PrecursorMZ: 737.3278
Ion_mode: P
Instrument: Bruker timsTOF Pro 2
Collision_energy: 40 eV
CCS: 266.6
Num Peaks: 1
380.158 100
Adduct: [2M+Na]+. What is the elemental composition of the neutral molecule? C19H23N3O4. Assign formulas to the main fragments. 380.158 C19H23N3NaO4+. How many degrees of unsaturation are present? 10.
